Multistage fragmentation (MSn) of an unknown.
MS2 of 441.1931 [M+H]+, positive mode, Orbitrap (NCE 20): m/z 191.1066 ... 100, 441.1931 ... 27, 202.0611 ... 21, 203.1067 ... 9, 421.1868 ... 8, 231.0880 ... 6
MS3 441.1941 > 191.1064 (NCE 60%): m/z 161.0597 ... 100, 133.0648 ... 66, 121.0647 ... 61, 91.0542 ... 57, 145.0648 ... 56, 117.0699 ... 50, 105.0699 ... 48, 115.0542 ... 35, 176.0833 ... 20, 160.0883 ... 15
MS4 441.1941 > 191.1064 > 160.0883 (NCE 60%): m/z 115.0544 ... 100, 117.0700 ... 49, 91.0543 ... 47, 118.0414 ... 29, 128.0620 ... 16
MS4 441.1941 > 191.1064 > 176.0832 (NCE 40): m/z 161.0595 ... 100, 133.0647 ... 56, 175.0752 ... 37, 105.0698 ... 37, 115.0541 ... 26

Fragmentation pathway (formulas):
C23H26FN4O4+ -(C11H11FN4O2)-> C12H15O2+ -(CH3O)-> C11H12O+
C23H26FN4O4+ -(C11H11FN4O2)-> C12H15O2+ -(CH3)-> C11H12O2+
Question: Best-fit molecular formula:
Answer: C23H25FN4O4
Question: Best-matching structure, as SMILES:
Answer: Cn1cc(-n2cc(C(=O)N3CCC(F)(c4cc(OC)cc(OC)c4)CC3)ccc2=O)cn1
